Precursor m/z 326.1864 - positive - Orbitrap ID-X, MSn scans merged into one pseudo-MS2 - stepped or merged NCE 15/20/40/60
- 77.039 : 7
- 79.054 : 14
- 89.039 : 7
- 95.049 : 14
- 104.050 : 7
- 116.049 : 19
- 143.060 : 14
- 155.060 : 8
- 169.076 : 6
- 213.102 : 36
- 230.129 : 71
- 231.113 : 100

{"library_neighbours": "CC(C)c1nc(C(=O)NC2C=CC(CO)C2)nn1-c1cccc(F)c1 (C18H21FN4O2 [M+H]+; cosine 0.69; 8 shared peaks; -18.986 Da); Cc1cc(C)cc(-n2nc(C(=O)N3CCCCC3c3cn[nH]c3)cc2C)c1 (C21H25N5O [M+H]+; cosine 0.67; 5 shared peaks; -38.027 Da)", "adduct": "[M+H]+", "formula": "C19H23N3O2", "precursor_ion": "C19H24N3O2+", "rdbe": "10", "smiles": "CC(C)c1cc(C(=O)NC2C=CC(CO)C2)nn1-c1ccccc1"}
